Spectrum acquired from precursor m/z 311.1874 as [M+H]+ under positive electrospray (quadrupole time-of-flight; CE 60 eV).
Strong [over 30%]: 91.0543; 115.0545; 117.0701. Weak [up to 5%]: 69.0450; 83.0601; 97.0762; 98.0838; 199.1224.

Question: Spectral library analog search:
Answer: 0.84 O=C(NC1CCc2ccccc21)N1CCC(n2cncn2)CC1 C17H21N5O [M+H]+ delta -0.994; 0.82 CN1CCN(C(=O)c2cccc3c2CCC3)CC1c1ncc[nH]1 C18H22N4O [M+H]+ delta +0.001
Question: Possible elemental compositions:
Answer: C15H31FOS2 (+0.3 ppm), C18H22N4O (+2.5 ppm), C17H27ClN2O (-3.4 ppm), C14H30O5S (-4.1 ppm), C13H22F4N4 (+6.7 ppm); 23 CHNOPSFCl formulas within 10 ppm
Question: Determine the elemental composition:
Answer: C18H22N4O
Question: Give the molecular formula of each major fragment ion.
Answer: 117.0701 C9H9+; 115.0545 C9H7+; 98.0838 C5H10N2+; 91.0543 C7H7+; 69.0450 C3H5N2+
Question: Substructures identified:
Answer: amide; tertiary amine; benzene ring; piperazine; imidazole
Question: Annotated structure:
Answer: CN1CCN(C(=O)C2(c3ccccc3)CC2)CC1c1ncc[nH]1
Question: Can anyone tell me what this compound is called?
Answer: 2-(1H-imidazol-2-yl)-1-methyl-4-(1-phenylcyclopropanecarbonyl)piperazine
